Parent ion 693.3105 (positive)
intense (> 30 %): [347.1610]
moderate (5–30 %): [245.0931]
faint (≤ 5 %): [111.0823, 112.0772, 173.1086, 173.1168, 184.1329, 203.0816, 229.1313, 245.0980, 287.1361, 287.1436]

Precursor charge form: [2M+H]+. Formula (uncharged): C18H22N2O5. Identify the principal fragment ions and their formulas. 347.1610 C18H23N2O5+; 245.0931 C13H13N2O3+; 112.0772 C6H10NO+. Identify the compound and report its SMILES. CC(Oc1ccccc1C#N)C(=O)N(CCC(=O)O)CC1CCCO1. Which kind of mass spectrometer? Bruker timsTOF Pro 2. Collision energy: stepped 20/40/60 eV.
